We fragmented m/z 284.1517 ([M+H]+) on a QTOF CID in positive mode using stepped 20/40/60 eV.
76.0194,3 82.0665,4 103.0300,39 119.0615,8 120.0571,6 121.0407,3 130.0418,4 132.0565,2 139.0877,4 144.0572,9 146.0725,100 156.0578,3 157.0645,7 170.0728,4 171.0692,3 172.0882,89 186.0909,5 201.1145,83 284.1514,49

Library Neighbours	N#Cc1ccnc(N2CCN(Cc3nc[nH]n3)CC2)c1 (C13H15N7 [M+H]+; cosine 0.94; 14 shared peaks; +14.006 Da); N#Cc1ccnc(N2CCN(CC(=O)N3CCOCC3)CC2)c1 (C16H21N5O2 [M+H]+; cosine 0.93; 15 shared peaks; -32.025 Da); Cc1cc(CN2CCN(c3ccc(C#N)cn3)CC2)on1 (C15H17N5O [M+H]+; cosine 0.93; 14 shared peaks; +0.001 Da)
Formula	C15H17N5O
Fragments	201.1145 C11H13N4+; 172.0882 C10H10N3+; 146.0725 C8H8N3+
Groups	tertiary amine, nitrile, pyridine, piperazine
Smiles	Cc1cc(CN2CCN(c3ccc(C#N)cn3)CC2)no1
